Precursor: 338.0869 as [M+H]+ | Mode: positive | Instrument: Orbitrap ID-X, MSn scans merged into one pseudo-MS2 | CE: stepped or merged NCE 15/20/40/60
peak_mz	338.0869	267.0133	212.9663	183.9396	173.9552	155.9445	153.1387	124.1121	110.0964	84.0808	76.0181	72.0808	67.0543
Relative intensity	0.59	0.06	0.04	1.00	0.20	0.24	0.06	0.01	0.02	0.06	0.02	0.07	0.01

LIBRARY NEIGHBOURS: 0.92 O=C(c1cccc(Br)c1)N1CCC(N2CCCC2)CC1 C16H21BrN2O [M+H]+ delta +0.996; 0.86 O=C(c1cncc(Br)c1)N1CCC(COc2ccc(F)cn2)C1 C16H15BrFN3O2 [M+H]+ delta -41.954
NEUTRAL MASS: 337.0790
FORMULA: C15H20BrN3O
FRAGMENTS: 183.9396 C6H3BrNO+; 155.9445 C5H3BrN+; 72.0808 C4H10N+
DIAGNOSTIC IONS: 84.0808 = tetrahydropyridinium (piperidine type)
GROUPS: amide, tertiary amine, pyridine, piperidine, pyrrolidine, aryl bromide
SMILES: C1CCN(C2CCN(C(=O)c3cncc(Br)c3)CC2)C1
